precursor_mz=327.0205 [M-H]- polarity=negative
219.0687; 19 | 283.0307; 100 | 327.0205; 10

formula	C13H13ClN2O4S
smiles	CC1CN(S(=O)(=O)c2ccc(C#N)c(Cl)c2)CC1C(=O)O
instrument	Orbitrap ID-X
collision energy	NCE 20
